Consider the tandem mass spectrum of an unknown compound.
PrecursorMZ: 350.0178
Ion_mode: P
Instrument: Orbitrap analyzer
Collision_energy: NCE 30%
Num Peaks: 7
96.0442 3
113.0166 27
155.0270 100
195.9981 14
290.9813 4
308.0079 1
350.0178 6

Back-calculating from [M+H]+, 350.0178 - 1.0073 yields a neutral mass of 349.0105 Da.
formula_candidates=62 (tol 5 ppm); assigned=C15H12ClN3OS2; error=-1.5 ppm; rdbe=11
Observed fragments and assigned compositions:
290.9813 C13H8ClN2S2+, loss of C2H5NO
195.9981 C9H7ClNS+, loss of C6H6N2OS
155.0270 C6H7N2OS+, loss of C9H6ClNS
113.0166 C4H5N2S+, loss of C11H8ClNOS
We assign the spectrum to N-(4-{[(7-chloroquinolin-4-yl)sulfanyl]methyl}-1,3-thiazol-2-yl)acetamide, formula C15H12ClN3OS2, SMILES CC(=O)Nc1nc(CSc2ccnc3cc(Cl)ccc23)cs1.
